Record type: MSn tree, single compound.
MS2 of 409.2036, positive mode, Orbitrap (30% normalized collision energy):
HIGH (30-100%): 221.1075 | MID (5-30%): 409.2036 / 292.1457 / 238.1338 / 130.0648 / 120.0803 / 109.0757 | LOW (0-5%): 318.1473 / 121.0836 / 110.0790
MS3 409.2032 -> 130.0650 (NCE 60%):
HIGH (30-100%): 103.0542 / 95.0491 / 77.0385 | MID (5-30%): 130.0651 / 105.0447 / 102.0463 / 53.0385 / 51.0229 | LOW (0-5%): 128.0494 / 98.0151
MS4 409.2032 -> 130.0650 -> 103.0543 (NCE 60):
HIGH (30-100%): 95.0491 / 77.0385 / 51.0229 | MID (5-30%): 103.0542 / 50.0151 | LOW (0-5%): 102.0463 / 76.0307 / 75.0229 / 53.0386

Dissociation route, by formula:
C26H25N4O+ -(C17H17N3O)-> C9H8N+ -(CHN)-> C8H7+
{"adduct": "[M+H]+", "formula": "C26H24N4O", "smiles": "O=C(CCn1ccc2ccccc21)NC(Cc1ccccc1)c1nc2ccccc2[nH]1"}
